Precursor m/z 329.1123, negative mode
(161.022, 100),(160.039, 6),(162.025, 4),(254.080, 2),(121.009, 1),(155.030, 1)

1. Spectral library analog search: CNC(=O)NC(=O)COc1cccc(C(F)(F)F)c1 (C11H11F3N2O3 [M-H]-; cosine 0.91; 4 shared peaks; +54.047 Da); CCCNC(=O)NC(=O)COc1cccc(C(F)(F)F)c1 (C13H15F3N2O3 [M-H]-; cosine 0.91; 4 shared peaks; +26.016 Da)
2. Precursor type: [M-H]-
3. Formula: C15H17F3N2O3
4. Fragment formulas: 161.022 C7H4F3O-
5. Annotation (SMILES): C1CCC(C(N)=O)C1NC(=O)COc1cccc(C(F)(F)F)c1
6. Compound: 2-{2-[3-(trifluoromethyl)phenoxy]acetamido}cyclopentane-1-carboxamide
7. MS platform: Bruker timsTOF Pro 2
8. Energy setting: 40 eV
9. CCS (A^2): 183.1
